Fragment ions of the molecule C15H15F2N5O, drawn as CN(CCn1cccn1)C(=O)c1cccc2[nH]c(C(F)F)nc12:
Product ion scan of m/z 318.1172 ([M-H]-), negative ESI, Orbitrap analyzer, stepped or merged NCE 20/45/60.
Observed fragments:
67.0296, int 73 C3H3N2- / 127.0297, int 4 C8H3N2- / 167.0608, int 2 / 194.0715, int 2 / 204.0570, int 4 / 224.0632, int 3 / 230.0728, int 9 / 250.0792, int 8 C12H10F2N3O- / 318.1169, int 100 C15H14F2N5O-.
